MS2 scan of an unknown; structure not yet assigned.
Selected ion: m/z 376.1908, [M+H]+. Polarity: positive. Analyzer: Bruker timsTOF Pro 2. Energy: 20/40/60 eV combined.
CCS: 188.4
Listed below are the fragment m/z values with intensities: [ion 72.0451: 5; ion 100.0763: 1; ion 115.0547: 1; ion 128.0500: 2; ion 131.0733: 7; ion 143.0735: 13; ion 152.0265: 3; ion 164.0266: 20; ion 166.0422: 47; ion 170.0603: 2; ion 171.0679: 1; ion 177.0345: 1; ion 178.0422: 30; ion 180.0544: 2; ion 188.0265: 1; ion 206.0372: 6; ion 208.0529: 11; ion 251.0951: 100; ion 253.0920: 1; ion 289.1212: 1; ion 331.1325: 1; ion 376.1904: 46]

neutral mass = 375.1826
precursor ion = C19H27ClN5O+
fragments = 251.0951 C13H16ClN2O+, 178.0422 C10H9ClN+, 166.0422 C9H9ClN+, 164.0266 C9H7ClN+, 143.0735 C10H9N+
formula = C19H26ClN5O
rdbe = 9
groups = amide, aniline nitrogen, benzene ring, aryl chloride
smiles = CC(C)Cn1ncnc1CN1CC(CC(=O)N(C)C)c2cc(Cl)ccc21
